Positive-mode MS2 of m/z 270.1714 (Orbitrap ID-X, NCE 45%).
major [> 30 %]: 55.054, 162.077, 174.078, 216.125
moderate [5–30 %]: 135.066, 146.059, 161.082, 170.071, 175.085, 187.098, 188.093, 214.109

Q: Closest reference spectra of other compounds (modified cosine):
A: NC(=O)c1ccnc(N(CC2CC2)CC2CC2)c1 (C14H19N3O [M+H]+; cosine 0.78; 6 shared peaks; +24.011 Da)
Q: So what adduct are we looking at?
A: [M+H]+
Q: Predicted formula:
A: C15H19N5
Q: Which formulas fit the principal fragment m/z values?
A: 216.125 C11H14N5+; 175.085 C8H9N5+; 174.078 C8H8N5+; 162.077 C7H8N5+; 55.054 C4H7+
Q: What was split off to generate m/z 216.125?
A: C4H6
Q: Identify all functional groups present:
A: pyridine, pyrimidine
Q: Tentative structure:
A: Nc1ccc2c(N(CC3CC3)CC3CC3)ncnc2n1
